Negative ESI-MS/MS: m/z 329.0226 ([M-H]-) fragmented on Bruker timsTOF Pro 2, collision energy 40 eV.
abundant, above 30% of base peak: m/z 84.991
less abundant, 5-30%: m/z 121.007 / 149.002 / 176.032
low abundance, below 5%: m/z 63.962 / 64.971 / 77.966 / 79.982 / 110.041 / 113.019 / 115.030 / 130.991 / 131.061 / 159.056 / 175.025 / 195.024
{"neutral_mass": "330.0297", "precursor_ion": "C10H9F4N2O4S-", "fragments": "149.002 C6HF4-, 121.007 C2H5N2O2S-, 84.991 CF3O-, 77.966 NO2S-, 64.971 HO2S-", "formula": "C10H10F4N2O4S", "rdbe": "5", "groups": "amide; sulfonamide; benzene ring; trifluoromethyl; aryl fluoride", "name": "2-[2-fluoro-6-(trifluoromethoxy)benzenesulfonamido]propanamide", "smiles": "CC(NS(=O)(=O)c1c(F)cccc1OC(F)(F)F)C(N)=O"}
